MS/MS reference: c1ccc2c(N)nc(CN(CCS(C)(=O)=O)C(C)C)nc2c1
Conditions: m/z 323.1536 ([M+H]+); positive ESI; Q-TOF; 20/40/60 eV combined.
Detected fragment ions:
productMz:323.1542 h:100 annotation:C15H23N4O2S+
productMz:281.1069 h:31 annotation:C12H17N4O2S+
productMz:217.1451 h:26 annotation:C12H17N4+
productMz:175.0980 h:21 annotation:C9H11N4+
productMz:159.0792 h:25
productMz:158.0716 h:23 annotation:C9H8N3+
productMz:146.0717 h:46 annotation:C8H8N3+
productMz:129.0452 h:28 annotation:C8H5N2+
Collision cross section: 171.1
